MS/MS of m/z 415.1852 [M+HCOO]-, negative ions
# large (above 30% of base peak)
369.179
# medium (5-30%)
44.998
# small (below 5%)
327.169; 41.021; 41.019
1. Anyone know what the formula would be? C19H25F3N2O2
2. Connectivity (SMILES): CCC(C)C(NC(C)=O)C(=O)NC1CC(c2ccc(C(F)(F)F)cc2)C1
3. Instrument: Orbitrap ID-X
4. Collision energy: 20% (normalized)
